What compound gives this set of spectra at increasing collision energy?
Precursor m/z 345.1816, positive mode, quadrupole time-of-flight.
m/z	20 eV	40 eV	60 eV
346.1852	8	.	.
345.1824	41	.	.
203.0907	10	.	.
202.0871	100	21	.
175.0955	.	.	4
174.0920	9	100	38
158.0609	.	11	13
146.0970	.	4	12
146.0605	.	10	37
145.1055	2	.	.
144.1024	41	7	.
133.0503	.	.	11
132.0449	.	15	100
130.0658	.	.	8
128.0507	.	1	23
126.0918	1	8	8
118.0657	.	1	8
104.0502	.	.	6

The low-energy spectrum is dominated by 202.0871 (C12H12NO2+), the high-energy spectrum by 132.0449 (C8H6NO+).
The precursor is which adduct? [M+H]+
Note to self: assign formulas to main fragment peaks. 202.0871 C12H12NO2+, 174.0920 C11H12NO+, 158.0609 C10H8NO+, 146.0970 C10H12N+, 146.0605 C9H8NO+, 144.1024 C7H14NO2+, 132.0449 C8H6NO+, 128.0507 C9H6N+
Molecular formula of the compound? C19H24N2O4
Connectivity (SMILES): O=C(O)CC1CCCN(C(=O)CCC2Cc3ccccc3NC2=O)C1
